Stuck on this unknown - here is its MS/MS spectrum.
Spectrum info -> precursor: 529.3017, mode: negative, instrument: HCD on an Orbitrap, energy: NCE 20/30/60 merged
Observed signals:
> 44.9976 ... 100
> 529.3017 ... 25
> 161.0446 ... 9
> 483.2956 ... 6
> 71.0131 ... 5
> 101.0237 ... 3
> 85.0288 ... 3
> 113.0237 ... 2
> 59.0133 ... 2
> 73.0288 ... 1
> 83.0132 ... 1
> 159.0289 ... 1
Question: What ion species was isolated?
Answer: [M+HCOO]-
Question: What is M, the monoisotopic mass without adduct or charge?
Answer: 484.3036
Question: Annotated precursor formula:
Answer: C27H45O10-
Question: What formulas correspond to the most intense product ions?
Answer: 483.2956 C26H43O8-, 161.0446 C6H9O5-, 44.9976 CHO2-
Question: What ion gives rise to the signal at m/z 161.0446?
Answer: C6H9O5-
Question: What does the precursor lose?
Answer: CH2O2 (formic acid from the adduct) to 483.2956
Question: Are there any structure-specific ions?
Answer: 113.0237 = hexuronic-acid or hexose ring fragment, 59.0133 = acetate or sugar cross-ring ion
Question: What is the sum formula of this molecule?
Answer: C26H44O8
Question: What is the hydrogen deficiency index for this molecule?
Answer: 5
Question: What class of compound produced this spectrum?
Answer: Lipids and lipid-like molecules > Prenol lipids
Question: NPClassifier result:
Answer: Terpenoids > Diterpenoids
Question: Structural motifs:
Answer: alcohol; glycoside
Question: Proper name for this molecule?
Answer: Darutoside
Question: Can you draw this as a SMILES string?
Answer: CC1(C(O)CO)C=C2CCC3C(C)(C)C(OC4OC(CO)C(O)C(O)C4O)CCC3(C)C2CC1
